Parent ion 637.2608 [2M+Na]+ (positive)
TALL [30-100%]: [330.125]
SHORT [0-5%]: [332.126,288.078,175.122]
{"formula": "C15H21N3O2S", "smiles": "CC(C)c1cnc(S(=O)(=O)Cc2ccccn2)n1C(C)C", "name": "2-({[1,5-bis(propan-2-yl)-1H-imidazol-2-yl]sulfonyl}methyl)pyridine", "instrument": "Bruker timsTOF Pro 2", "collision_energy": "stepped 20/40/60 eV", "ccs": "242.5"}
